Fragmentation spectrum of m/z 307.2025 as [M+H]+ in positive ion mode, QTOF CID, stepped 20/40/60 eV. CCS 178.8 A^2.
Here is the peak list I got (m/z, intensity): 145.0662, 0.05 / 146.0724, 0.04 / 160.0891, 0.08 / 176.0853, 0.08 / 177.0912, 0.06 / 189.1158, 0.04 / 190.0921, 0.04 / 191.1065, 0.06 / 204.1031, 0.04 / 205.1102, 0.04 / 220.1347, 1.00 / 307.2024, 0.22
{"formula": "C17H26N2O3", "smiles": "CCNC(=O)CCN1CCc2cc(OC)c(OC)cc2CC1"}
